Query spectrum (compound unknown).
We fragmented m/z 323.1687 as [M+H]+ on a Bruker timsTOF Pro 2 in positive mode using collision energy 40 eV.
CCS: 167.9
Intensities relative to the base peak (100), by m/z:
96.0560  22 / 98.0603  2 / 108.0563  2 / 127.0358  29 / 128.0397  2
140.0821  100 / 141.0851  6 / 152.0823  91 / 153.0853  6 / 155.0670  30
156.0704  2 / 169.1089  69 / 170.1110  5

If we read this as [M+H]+, the neutral should be 323.1687 - 1.0073 = 322.1614 Da.
The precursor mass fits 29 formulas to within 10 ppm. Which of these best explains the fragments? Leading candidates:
C11H18N10O2 0.0 ppm, 88%
C13H21F3N4O2 -0.7 ppm, 96%
C16H20F2N4O +2.8 ppm, 96%
C13H24F2N4OS -7.7 ppm, 96%
Explained-intensity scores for C16H20F2N4O and C13H21F3N4O2 are indistinguishable; the molecular formula is C16H20F2N4O (+2.8 ppm, RDBE 8).
Sub-formulas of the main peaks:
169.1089 C7H13N4O+, loss of C9H8F2
155.0670 C9H9F2+, loss of C7H12N4O
152.0823 C7H10N3O+, loss of C9H11F2N
140.0821 C6H10N3O+, loss of C10H11F2N
96.0560 C4H6N3+, loss of C12H15F2NO
Candidate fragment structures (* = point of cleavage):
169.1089 *NCc1nnc2n1CCOCC2
155.0670 *C(C)(C)c1ccc(F)c(F)c1
152.0823 *Cc1nnc2n1CCOCC2
140.0821 *c1nnc2n1CCOCC2
Top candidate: [2-(3,4-difluorophenyl)propan-2-yl]({5H,6H,8H,9H-[1,2,4]triazolo[4,3-d][1,4]oxazepin-3-yl}methyl)amine, C16H20F2N4O, SMILES CC(C)(NCc1nnc2n1CCOCC2)c1ccc(F)c(F)c1
